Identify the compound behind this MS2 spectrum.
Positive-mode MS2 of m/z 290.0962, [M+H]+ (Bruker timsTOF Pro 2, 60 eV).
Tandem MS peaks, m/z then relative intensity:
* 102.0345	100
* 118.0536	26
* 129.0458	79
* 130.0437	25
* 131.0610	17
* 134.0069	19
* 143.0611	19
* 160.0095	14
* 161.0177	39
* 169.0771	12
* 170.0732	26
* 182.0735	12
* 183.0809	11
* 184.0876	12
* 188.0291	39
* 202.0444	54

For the [M+H]+ case the neutral comes to 290.0962 - 1.0073 = 289.0889 Da.
Candidates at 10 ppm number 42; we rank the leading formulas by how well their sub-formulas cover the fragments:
C14H15N3O2S +1.5 ppm, 100%
C12H17FNO4P +3.5 ppm, 89%
C11H13F2N3O4 +5.2 ppm, 88%
The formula C14H15N3O2S best accounts for the observed fragments, at +1.5 ppm and RDBE 9.
Interpreting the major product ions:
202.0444 C10H8N3S+, loss of C4H8O2
188.0291 C9H6N3S+, loss of C5H10O2
161.0177 C8H5N2S+, loss of C6H11NO2
131.0610 C8H7N2+, loss of C6H9NO2S
129.0458 C8H5N2+, loss of C6H11NO2S
Each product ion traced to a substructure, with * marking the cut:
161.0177 *Sc1nc2ccccc2nc1*
131.0610 *c1nc2ccccc2nc1*
129.0458 *c1nc2ccccc2nc1*
The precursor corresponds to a C14H15N3O2S species with structure O=C(O)CSc1nc2ccccc2nc1N1CCCC1.
